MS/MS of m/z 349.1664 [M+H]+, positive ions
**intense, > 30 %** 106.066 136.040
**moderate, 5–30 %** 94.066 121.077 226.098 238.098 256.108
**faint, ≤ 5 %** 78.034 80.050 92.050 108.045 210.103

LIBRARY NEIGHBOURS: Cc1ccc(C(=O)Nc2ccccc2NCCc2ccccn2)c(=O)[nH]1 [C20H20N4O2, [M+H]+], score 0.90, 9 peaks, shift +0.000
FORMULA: C20H20N4O2
FRAGMENTS: 238.098 C14H12N3O+, 226.098 C13H12N3O+, 136.040 C7H6NO2+, 121.077 C7H9N2+, 106.066 C7H8N+
SMILES: Cc1cc(=O)c(C(=O)Nc2ccccc2NCCc2ccccn2)c[nH]1
INSTRUMENT: Bruker timsTOF Pro 2
COLLISION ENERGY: 40 eV
CCS: 184.3
